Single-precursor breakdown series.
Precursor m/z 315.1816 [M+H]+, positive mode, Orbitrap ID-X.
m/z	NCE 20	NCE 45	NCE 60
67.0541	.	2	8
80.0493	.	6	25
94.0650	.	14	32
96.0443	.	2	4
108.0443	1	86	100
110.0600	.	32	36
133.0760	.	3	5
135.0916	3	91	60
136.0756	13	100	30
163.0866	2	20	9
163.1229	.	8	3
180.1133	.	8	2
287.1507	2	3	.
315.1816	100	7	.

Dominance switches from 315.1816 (C17H23N4O2+) to 108.0443 (C6H6NO+) across the collision energy range.
{"formula": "C17H22N4O2", "smiles": "CCOc1ncccc1CNC(=O)C1CCc2nc(C)[nH]c2C1"}
